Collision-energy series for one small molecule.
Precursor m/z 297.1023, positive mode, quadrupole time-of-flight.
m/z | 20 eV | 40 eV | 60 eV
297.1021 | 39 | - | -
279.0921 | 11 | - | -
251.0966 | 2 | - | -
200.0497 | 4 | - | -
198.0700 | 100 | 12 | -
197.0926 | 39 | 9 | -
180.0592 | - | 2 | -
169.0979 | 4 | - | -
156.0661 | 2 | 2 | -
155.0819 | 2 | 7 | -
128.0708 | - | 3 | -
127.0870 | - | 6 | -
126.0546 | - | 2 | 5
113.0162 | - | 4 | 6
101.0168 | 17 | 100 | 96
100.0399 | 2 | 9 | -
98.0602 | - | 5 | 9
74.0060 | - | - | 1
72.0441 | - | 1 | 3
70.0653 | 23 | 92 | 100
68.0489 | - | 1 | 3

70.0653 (C4H8N+) becomes the base peak at high energy, while 198.0700 (C8H12N3OS+) holds that role at low energy.
Precursor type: [M+H]+
Label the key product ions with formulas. 279.0921 C12H15N4O2S+; 198.0700 C8H12N3OS+; 197.0926 C9H13N2O3+; 101.0168 C3H5N2S+; 70.0653 C4H8N+
State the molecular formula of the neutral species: C12H16N4O3S
Suggested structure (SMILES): CC(=O)NCC(=O)N1CCCC1C(=O)Nc1nccs1
What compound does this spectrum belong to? 1-(2-acetamidoacetyl)-N-(1,3-thiazol-2-yl)pyrrolidine-2-carboxamide
